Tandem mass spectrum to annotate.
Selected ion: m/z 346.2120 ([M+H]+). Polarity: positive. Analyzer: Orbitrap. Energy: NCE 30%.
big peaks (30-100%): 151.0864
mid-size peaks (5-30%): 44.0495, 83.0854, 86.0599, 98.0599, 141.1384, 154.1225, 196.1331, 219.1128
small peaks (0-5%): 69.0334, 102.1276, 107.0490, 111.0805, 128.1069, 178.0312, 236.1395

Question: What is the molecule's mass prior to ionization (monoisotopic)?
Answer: 345.2052
Question: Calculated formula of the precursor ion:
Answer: C19H28N3O3+
Question: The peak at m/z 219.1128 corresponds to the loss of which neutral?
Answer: C7H13NO
Question: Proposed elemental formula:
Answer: C19H27N3O3
Question: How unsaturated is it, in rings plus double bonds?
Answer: 8
Question: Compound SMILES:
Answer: Cc1cnc2c(c1)N(C(=O)CC(C)NC(=O)C1CCCCC1)CCO2
